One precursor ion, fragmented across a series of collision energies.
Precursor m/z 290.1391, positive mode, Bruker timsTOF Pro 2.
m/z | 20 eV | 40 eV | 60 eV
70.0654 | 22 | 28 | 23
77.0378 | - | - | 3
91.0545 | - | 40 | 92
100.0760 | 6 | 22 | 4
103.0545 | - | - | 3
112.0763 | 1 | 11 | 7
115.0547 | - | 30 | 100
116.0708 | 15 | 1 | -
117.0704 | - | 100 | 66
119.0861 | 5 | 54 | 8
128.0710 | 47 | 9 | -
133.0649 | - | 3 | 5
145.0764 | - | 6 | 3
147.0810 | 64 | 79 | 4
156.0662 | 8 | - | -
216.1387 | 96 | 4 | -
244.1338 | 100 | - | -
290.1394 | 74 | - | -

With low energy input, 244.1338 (C15H18NO2+) is the prominent product ion; with high energy input, 115.0547 (C9H7+) is.
1. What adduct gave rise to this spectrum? [M+H]+
2. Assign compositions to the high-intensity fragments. 244.1338 C15H18NO2+, 216.1387 C14H18NO+, 147.0810 C10H11O+, 128.0710 C6H10NO2+, 119.0861 C9H11+, 117.0704 C9H9+, 116.0708 C5H10NO2+, 115.0547 C9H7+
3. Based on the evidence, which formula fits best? C16H19NO4
4. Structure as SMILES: O=C(O)C1CCCN1C(=O)COc1ccc2c(c1)CCC2
